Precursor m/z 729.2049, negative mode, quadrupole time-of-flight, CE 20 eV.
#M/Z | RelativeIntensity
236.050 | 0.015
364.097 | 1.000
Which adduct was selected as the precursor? [2M-H]-
Exact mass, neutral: 365.1045
Which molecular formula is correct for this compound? C16H19N3O5S
Annotated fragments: 364.097 C16H18N3O5S-
